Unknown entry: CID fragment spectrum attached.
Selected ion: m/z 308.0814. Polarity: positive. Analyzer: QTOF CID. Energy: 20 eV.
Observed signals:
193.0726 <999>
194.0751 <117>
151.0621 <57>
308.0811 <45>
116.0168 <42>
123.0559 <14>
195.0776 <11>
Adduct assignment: [M+H]+. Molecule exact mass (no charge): 307.0739. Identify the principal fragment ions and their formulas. 193.0726 C8H9N4O2+, 151.0621 C6H7N4O+, 116.0168 C4H6NOS+. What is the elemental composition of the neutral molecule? C12H13N5O3S. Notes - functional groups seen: thiazole. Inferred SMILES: Cc1nc(Cc2noc(CCn3c(C)csc3=O)n2)no1.
